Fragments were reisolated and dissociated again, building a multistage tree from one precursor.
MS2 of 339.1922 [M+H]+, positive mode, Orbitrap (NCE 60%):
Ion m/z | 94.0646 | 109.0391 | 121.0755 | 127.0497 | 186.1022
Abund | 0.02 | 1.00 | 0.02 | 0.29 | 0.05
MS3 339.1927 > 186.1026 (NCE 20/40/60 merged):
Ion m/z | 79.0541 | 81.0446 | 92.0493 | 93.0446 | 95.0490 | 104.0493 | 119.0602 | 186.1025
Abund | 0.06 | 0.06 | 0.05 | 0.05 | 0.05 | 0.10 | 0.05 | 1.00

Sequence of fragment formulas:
C18H23N6O+ -(C7H11N3O)-> C11H12N3+
Formula: C18H22N6O
Smiles: Cn1ccc(C(=O)N2CC3CN(c4ccc(C5CC5)nn4)CC3C2)n1
